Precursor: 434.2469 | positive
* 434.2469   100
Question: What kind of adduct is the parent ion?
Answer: [M+H]+
Question: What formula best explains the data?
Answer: C23H35N3O3S
Question: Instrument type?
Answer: Orbitrap ID-X
Question: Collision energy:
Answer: 15% (normalized)
